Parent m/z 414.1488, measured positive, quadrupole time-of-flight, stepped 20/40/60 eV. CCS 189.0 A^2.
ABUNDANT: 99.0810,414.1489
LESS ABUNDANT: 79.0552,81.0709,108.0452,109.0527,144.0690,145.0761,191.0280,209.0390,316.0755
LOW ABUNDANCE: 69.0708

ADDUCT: [M+H]+
PRECURSOR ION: C21H24N3O4S+
FRAGMENTS: 316.0755 C15H14N3O3S+; 191.0280 C9H7N2OS+; 145.0761 C9H9N2+; 144.0690 C9H8N2+; 109.0527 C6H7NO+; 108.0452 C6H6NO+; 99.0810 C6H11O+; 81.0709 C6H9+
FORMULA: C21H23N3O4S
RDBE: 12
GROUPS: aniline nitrogen; sulfonamide; benzene ring; pyrazole
SMILES: c1cccc(-n2cc(S(=O)(=O)Nc3ccc(OCC4CCOCC4)cc3)cn2)c1
